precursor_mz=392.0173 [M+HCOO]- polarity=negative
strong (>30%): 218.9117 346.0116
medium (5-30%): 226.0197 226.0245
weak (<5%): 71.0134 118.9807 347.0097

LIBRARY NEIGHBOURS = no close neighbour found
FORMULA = C13H18BrNO3S
NEUTRAL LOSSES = CH2O2 (formic acid from the adduct) to 346.0116
RDBE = 5
SMILES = CC(C)CNC(=O)CCS(=O)(=O)c1cccc(Br)c1
INSTRUMENT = Bruker timsTOF Pro 2
COLLISION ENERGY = 20 eV
CCS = 179.3
